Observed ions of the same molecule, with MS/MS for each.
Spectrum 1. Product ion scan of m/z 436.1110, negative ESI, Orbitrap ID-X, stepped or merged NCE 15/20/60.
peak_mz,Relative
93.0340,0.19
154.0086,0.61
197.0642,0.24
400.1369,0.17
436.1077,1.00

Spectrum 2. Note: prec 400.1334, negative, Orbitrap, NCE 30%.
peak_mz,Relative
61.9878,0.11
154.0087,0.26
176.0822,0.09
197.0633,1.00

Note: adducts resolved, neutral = 401.1416 from 436.1110 as [M+Cl]-; 401.1407 from 400.1334 as [M-H]-.
1. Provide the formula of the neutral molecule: C20H23N3O4S
2. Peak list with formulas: from the [M+Cl]- precursor, 197.0642 C10H13O2S-
3. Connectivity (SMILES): CC(C)S(=O)(=O)c1ccc(CC(=O)NCc2ccc(-c3ccnn3C)o2)cc1
